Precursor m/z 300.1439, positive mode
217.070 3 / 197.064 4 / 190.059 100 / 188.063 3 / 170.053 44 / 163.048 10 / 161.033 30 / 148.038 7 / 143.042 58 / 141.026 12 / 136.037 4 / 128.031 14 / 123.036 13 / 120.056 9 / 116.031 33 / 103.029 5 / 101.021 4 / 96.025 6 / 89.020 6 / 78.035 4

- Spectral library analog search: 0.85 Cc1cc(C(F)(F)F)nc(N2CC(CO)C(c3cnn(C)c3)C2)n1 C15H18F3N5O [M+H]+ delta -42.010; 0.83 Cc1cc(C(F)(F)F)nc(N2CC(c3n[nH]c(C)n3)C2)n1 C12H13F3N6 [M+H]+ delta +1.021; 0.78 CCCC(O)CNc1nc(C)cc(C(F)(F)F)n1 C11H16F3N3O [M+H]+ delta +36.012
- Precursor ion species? [M+H]+
- Exact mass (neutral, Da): 299.1358
- Candidate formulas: C13H16F3N5 (+2.8 ppm), C18H21NOS (+7.5 ppm), C10H17N7O4 (+8.1 ppm); 24 CHNOPSFCl formulas within 10 ppm
- Which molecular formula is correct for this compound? C13H16F3N5
- Structure, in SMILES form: Cc1cc(C(F)(F)F)nc(Nc2cnn(C(C)(C)C)c2)n1
- Instrument: Bruker timsTOF Pro 2
- Energy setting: 60 eV
- CCS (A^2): 168.9
